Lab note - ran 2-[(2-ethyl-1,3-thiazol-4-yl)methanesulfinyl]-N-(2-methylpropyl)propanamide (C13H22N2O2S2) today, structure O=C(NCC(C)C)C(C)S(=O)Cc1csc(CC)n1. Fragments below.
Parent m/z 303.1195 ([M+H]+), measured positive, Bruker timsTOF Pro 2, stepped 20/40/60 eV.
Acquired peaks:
large (over 30%): 70.9953 [C3H3S+], 126.0381 [C6H8NS+], 127.0457 [C6H9NS+], 176.0208 [C6H10NOS2+] | medium (5 to 30%): 112.0223 [C5H6NS+], 144.0489 [C6H10NOS+], 158.0100 [C6H8NS2+], 160.0800 [C7H14NOS+], 212.0203 [C9H10NOS2+], 285.1097 [C13H21N2OS2+] | small (up to 5%): 102.9677, 132.0851 [C6H14NS+], 174.0044 [C6H8NOS2+], 178.0166, 303.1207 [C13H23N2O2S2+]
Collision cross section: 168.6
